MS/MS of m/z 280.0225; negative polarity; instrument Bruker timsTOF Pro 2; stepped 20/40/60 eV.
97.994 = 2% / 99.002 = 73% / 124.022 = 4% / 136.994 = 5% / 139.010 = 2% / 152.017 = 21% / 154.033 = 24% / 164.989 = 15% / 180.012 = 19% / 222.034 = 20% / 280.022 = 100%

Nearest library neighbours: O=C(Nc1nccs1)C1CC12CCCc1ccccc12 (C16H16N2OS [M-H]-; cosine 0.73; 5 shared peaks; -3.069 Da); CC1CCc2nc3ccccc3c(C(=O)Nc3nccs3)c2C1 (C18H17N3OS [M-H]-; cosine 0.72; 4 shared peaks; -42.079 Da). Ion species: [M-H]-. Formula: C11H11N3O2S2. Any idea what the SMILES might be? CN(CC(=O)Nc1nccs1)C(=O)c1ccsc1.
